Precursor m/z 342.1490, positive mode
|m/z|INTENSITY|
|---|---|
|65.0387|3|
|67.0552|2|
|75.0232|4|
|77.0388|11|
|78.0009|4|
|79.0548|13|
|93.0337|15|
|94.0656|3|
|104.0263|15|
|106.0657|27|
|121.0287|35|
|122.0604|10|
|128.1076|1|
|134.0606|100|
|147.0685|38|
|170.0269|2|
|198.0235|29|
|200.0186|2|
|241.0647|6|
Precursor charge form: [M+H]+. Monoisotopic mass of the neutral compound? 341.1409. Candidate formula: C15H23N3O4S. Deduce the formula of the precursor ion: C15H24N3O4S+. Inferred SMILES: CNS(=O)(=O)c1ccc(C(=O)NCCN2CCOC(C)C2)cc1. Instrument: Bruker timsTOF Pro 2. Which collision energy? 60 eV. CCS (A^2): 187.0.
